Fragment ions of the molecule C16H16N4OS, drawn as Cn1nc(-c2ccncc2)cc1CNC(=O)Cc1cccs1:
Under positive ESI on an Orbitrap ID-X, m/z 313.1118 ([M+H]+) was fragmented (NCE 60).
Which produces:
strong (>30%): 172.0868 [C10H10N3+]
medium (5-30%): 173.0817 [C9H9N4+] 173.0951 187.0978 [C10H11N4+] 188.1056 [C10H12N4+] 215.0928 [C11H11N4O+] 313.1121 [C16H17N4OS+]
weak (<5%): 160.0867 [C9H10N3+] 171.0662 [C9H7N4+] 220.0869 247.0978
